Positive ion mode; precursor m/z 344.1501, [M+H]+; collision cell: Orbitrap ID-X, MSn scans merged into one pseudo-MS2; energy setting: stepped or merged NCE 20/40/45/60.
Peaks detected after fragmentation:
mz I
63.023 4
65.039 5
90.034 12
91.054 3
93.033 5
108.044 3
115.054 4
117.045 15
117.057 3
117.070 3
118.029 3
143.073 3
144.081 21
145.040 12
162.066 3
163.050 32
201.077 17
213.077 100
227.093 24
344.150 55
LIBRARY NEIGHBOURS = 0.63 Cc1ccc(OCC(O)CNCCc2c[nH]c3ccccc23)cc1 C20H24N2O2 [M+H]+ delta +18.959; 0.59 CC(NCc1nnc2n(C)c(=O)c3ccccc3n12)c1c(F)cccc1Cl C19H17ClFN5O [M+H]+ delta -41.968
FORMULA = C20H17N5O
PRECURSOR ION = C20H18N5O+
FRAGMENTS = 227.093 C12H11N4O+, 213.077 C11H9N4O+, 201.077 C10H9N4O+, 144.081 C10H10N+, 115.054 C9H7+
SMILES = c1coc(-c2ccnc3nc(CCCc4c[nH]c5ccccc45)nn23)c1
NAME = 7-(2-furyl)-2-[3-(1H-indol-3-yl)propyl][1,2,4]triazolo[1,5-a]pyrimidine
